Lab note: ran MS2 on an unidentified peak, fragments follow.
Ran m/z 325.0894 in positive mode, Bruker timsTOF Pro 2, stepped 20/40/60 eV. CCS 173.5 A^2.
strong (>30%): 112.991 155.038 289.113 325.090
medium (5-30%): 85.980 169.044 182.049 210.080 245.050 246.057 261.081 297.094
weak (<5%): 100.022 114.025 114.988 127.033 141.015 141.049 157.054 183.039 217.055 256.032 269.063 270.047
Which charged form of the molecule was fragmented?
[M+H]+
Elemental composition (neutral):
C14H17ClN4OS
Predicted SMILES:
c1nc(C(C)C)nc(C(=O)N(CC)c2nc(C)cs2)c1Cl
